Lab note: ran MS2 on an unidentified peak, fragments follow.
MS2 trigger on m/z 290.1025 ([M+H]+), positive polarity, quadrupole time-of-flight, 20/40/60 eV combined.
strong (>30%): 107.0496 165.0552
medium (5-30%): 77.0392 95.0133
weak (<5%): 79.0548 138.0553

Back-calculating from [M+H]+, 290.1025 - 1.0073 yields a neutral mass of 289.0952 Da.
Of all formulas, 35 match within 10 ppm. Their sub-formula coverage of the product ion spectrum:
C15H15NO5 +0.7 ppm, 100%
C8H15N7O3S -1.7 ppm, 100%
C12H16FNO6 -3.3 ppm, 100%
C11H11N7O3 +10.0 ppm, 100%
Fragments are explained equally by C15H15NO5 and C11H11N7O3; identified formula C15H15NO5 (+0.7 ppm, RDBE 9).
Can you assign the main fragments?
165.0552 C9H9O3+, loss of C6H7NO2
138.0553 C7H8NO2+, loss of C8H8O3
107.0496 C7H7O+, loss of C8H9NO4; hydroxybenzyl
95.0133 C5H3O2+, loss of C10H13NO3
77.0392 C6H5+, loss of C9H11NO5; phenyl
Which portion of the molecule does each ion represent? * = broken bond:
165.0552 *Cc1ccc(OCC(=O)O)cc1
138.0553 *CN(C)C(=O)c1ccco1
95.0133 *C(=O)c1ccco1
77.0392 *c1ccc(*)cc1
Assigned: 2-(4-{[1-(furan-2-yl)-N-methylformamido]methyl}phenoxy)acetic acid / C15H15NO5 / CN(Cc1ccc(OCC(=O)O)cc1)C(=O)c1ccco1
